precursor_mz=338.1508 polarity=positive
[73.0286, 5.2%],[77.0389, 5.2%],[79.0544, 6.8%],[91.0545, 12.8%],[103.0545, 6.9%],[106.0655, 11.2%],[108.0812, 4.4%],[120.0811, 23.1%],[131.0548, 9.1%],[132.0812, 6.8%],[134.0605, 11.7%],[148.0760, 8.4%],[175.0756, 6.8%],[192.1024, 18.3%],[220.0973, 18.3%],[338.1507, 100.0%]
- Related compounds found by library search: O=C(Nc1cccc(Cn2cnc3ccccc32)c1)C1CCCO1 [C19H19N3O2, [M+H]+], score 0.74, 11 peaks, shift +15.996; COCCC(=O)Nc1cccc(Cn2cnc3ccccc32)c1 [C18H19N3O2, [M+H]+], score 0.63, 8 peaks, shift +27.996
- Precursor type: [M+H]+
- Which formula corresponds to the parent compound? C19H19N3O3
- Fragment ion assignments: 220.0973 C12H14NO3+, 192.1024 C11H14NO2+, 134.0605 C8H8NO+, 120.0811 C8H10N+, 91.0545 C7H7+
- Indicative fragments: 91.0545 = benzyl/tropylium, 77.0389 = phenyl
- Connectivity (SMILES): O=C(Nc1cccc(Cn2cnc3ccccc32)c1)C1COCCO1
- Instrument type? Bruker timsTOF Pro 2
- CE: 20/40/60 eV combined
- Collision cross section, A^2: 185.8
